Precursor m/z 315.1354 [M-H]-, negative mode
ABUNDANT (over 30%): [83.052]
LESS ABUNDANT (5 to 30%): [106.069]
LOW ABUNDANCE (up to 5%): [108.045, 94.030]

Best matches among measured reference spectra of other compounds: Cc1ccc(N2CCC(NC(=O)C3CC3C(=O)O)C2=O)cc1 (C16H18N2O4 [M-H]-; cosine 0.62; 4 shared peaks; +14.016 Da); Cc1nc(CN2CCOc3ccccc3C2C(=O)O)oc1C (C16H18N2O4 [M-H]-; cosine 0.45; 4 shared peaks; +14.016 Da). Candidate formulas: C17H20N2O4 (+1.2 ppm), C12H21ClN6O2 (+3.9 ppm), C15H25O5P (-4.1 ppm), C16H25ClO4 (-4.6 ppm), C15H19F3N2O2 (+8.9 ppm); 46 CHNOPSFCl formulas within 10 ppm. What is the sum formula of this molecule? C17H20N2O4. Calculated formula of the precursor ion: C17H19N2O4-. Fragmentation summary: 108.045 C6H6NO-; 94.030 C5H4NO-. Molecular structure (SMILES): Cc1cc(CNC(=O)C(C)c2c(C)noc2C)ccc1C(=O)O. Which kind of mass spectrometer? Bruker timsTOF Pro 2. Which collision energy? 60 eV. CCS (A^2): 188.7.
